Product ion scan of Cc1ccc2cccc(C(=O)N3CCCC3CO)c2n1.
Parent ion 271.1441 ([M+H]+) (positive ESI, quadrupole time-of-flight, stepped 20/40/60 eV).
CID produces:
strong (>30%): 115.055 142.066 170.061 188.072
medium (5-30%): 84.082 253.135
weak (<5%): 141.058
